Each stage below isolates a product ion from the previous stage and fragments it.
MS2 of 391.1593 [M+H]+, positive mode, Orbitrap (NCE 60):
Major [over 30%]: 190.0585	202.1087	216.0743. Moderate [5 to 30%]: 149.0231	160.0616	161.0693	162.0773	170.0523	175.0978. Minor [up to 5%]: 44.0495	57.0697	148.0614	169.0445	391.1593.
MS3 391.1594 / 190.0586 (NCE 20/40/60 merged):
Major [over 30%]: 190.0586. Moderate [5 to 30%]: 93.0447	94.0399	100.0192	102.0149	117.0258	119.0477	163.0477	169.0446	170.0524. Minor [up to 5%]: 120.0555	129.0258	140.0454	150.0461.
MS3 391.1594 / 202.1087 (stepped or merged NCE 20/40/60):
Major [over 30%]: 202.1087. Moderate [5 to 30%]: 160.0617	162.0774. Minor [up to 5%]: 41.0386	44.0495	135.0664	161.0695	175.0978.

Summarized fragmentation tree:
C17H18F3N8+, minus C10H11N5 gives C7H7F3N3+
C17H18F3N8+, minus C7H6F3N3 gives C10H12N5+
Q: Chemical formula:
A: C17H17F3N8
Q: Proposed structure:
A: FC(F)(F)c1ccnc(N2CCN(c3ncnc4c3ncn4C3CC3)CC2)n1
